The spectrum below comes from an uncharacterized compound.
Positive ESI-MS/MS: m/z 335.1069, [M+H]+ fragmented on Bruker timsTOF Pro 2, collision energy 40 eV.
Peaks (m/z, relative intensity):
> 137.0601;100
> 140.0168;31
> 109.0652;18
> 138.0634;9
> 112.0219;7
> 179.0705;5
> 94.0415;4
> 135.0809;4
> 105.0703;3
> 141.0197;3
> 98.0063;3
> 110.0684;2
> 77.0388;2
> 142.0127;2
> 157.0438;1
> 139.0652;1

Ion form [M+H]+; neutral M computed as 335.1069 - 1.0073 = 334.0996.
Accurate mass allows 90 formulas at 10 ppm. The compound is C16H18N2O4S (+2.7 ppm, 9 rings plus double bonds).
Subformula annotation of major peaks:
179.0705 C10H11O3+, loss of C6H8N2OS
140.0168 C6H6NOS+, loss of C10H13NO3
137.0601 C8H9O2+, loss of C8H10N2O2S
112.0219 C5H6NS+, loss of C11H13NO4
109.0652 C7H9O+, loss of C9H10N2O3S
Bond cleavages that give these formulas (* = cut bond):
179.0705 *C(CC(=O)O)c1ccc(OC)cc1
140.0168 *C(=O)CCc1nccs1
112.0219 *CCc1nccs1
109.0652 *c1ccc(OC)cc1
Record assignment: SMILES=COc1ccc(C(CC(=O)O)NC(=O)CCc2nccs2)cc1; formula=C16H18N2O4S
